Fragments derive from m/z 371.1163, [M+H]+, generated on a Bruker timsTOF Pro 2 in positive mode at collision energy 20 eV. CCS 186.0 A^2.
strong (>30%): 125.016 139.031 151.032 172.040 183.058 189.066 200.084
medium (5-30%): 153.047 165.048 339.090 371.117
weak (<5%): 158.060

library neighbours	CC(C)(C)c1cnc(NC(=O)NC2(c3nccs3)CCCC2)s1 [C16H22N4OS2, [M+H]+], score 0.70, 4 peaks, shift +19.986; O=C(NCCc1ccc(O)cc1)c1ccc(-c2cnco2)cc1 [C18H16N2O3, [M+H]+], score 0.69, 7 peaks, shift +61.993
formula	C20H19ClN2O3
fragments	200.084 C10H15ClNO+; 189.066 C10H9N2O2+; 183.058 C10H12ClO+; 172.040 C10H6NO2+; 139.031 C8H8Cl+
diagnostic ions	125.016 = chlorobenzyl
smiles	C(CC(NC(=O)c1c[nH]c(=O)c2ccccc12)c1ccc(Cl)cc1)OC
